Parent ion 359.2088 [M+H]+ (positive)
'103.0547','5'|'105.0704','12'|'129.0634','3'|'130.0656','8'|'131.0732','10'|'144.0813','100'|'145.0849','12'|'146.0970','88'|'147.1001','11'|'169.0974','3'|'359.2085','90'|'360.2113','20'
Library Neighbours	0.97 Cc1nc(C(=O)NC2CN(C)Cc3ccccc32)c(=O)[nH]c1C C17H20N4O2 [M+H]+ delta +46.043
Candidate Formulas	C19H26N4O3 (+2.9 ppm), C16H30ClF3N2O (+4.6 ppm), C14H26F4N4O2 (+6.5 ppm); 44 CHNOPSFCl formulas within 10 ppm
Formula	C19H26N4O3
Fragments	169.0974 C8H13N2O2+; 146.0970 C10H12N+; 144.0813 C10H10N+; 131.0732 C9H9N+; 130.0656 C9H8N+; 105.0704 C8H9+; 103.0547 C8H7+
Rdbe	9
Smiles	CN1Cc2ccccc2C(NC(=O)CCCN2C(=O)NC(C)(C)C2=O)C1
Instrument	Bruker timsTOF Pro 2
Collision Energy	stepped 20/40/60 eV
Ccs	186.1
